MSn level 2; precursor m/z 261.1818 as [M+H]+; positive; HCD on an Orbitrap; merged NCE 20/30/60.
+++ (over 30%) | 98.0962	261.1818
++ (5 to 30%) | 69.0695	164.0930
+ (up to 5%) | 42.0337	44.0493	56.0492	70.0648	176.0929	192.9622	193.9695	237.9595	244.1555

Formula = C13H20N6
Precursor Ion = C13H21N6+
Fragments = 164.0930 C7H10N5+; 98.0962 C6H12N+; 69.0695 C5H9+
Smiles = CN(CC1CCNCC1)c1ncnc2c1cnn2C
